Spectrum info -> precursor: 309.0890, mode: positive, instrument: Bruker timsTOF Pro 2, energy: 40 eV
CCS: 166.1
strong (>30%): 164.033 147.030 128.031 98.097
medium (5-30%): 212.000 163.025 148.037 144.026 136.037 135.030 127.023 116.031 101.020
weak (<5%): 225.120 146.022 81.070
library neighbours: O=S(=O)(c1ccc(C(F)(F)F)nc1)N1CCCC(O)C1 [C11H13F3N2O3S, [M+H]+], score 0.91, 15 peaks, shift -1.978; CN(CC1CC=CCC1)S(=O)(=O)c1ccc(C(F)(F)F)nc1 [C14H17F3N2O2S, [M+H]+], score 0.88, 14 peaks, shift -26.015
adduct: [M+H]+
candidate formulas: C12H15F3N2O2S (+3.5 ppm), C11H17ClF4O3 (+4.8 ppm), C15H12N6S (-8.7 ppm), C7H18F2N4O3S2 (+9.4 ppm); 65 CHNOPSFCl formulas within 10 ppm
formula: C12H15F3N2O2S
smiles: CC1CN(S(=O)(=O)c2ccc(C(F)(F)F)nc2)CC1C
